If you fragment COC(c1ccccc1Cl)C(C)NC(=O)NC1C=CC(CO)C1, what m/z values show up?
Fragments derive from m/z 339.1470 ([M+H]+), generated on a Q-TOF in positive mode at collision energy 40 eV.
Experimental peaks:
```
(168.058, 100)
(151.031, 7)
(132.081, 14)
(117.059, 3)
(116.062, 5)
(115.055, 6)
(79.055, 9)
(77.039, 3)
```
